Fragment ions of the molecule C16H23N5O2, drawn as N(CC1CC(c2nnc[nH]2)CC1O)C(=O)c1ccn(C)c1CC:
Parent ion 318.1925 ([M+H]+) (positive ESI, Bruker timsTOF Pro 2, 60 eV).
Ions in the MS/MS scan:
strong (>30%): 93.058 [C6H7N+] 108.081 [C7H10N+] 121.052 136.076 [C8H10NO+]
medium (5-30%): 92.050 [C6H6N+]
weak (<5%): 80.050 [C5H6N+] 107.073 [C7H9N+] 108.045 [C6H6NO+]
Ion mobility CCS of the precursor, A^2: 180.2
